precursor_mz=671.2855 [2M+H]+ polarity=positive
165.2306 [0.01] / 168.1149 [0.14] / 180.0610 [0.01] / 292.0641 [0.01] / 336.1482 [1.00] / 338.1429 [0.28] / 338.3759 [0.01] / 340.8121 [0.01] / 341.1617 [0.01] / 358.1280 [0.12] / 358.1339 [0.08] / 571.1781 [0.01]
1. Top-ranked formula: C17H22ClN3O2
2. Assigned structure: COCC(c1ccc(Cl)cc1)N(C)C(=O)Cc1c(C)n[nH]c1C
3. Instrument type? Bruker timsTOF Pro 2
4. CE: 20 eV
5. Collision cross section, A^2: 259.7
